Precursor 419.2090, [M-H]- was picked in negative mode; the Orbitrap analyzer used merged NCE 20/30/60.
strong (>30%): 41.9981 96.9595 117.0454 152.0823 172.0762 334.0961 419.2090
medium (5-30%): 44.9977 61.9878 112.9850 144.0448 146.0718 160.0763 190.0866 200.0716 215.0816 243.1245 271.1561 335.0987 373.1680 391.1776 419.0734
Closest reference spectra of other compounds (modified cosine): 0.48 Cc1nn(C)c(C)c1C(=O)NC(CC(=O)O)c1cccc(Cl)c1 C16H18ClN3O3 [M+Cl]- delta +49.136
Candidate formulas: C24H28N4O3 (+0.3 ppm), C17H34F2O9 (-1.9 ppm), C16H32F4N4O2S (-4.6 ppm); 52 CHNOPSFCl formulas within 5 ppm
Molecular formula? C24H28N4O3
Product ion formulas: 391.1776 C22H23N4O3-, 172.0762 C11H10NO-, 146.0718 C8H8N3-, 117.0454 C7H5N2-, 41.9981 CNO-
Which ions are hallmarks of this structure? 41.9981 = cyanate
Suggested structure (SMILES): CCOc1ccccc1C(=O)N1CCCC1C(=O)NCc1nc2ccccc2n1CC
